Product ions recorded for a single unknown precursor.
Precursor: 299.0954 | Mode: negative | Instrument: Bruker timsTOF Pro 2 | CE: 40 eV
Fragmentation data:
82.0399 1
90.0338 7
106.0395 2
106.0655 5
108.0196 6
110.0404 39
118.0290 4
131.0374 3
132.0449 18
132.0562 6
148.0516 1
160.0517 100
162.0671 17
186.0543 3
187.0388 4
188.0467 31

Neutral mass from [M-H]-: 299.0954 + 1.0073 = 300.1027 Da.
42 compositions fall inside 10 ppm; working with C15H13FN4O2 (+1.4 ppm; RDBE 11).
The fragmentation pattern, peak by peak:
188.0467 C9H6N3O2-, loss of C6H6FN
162.0671 C8H8N3O-, loss of C7H4FNO
160.0517 C8H6N3O-, loss of C7H6FNO
132.0449 C8H6NO-, loss of C7H6FN3O
110.0404 C6H5FN-, loss of C9H7N3O2
Annotation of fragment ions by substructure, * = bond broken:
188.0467 *C(=O)Cc1c(C)[nH]c2ccnn2c1=O
162.0671 *Cc1c(C)[nH]c2ccnn2c1=O
160.0517 *Cc1c(C)[nH]c2ccnn2c1=O
132.0449 *CC(=O)Nc1ccccc1*
Conclusion: N-(2-fluorophenyl)-2-{5-methyl-7-oxo-4H,7H-pyrazolo[1,5-a]pyrimidin-6-yl}acetamide, C15H13FN4O2, Cc1[nH]c2ccnn2c(=O)c1CC(=O)Nc1ccccc1F.
